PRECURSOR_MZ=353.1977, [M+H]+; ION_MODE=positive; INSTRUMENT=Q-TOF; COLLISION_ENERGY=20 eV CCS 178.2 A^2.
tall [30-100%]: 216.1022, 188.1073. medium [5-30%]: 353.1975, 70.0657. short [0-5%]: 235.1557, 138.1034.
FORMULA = C20H24N4O2
GROUPS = amide; benzene ring; pyrrolidine; pyrazole
SMILES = O=C(C1CCCN1C(=O)Cc1ccccc1)N1CCC(n2cccn2)C1
